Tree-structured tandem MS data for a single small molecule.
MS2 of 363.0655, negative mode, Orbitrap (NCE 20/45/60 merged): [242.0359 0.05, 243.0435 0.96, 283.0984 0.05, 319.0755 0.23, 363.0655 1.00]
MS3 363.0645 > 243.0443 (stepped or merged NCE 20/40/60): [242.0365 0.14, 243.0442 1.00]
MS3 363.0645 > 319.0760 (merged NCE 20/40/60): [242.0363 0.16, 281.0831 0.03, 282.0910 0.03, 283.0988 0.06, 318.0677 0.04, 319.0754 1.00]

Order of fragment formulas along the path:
C19H12ClN4O2- -(C7H4O2)-> C12H8ClN4-
C19H12ClN4O2- -(CO2)-> C18H12ClN4-
- Precursor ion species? [M-H]-
- What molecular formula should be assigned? C19H13ClN4O2
- Structure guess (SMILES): O=C(O)c1cccc(Nc2c(-c3cccc(Cl)c3)nc3cnccn23)c1
